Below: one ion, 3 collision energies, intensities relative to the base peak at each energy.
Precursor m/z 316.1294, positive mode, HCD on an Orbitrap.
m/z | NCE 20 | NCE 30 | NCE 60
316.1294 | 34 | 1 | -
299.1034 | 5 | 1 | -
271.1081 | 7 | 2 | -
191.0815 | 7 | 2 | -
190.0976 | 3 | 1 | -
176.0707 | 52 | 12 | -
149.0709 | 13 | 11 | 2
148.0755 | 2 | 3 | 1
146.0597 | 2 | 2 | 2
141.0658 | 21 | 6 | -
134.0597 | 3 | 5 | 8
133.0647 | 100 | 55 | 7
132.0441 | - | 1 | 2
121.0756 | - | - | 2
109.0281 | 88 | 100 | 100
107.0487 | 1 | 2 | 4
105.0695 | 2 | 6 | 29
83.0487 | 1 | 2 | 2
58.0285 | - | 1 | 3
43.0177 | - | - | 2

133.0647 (C9H9O+) rules the low-energy spectrum, and 109.0281 (C6H5O2+) rules the high-energy one.
Q: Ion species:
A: [M+H]+
Q: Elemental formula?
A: C16H17N3O4
Q: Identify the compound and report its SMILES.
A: CC(=NNC(=O)c1ccoc1C)c1ccccc1OCC(N)=O
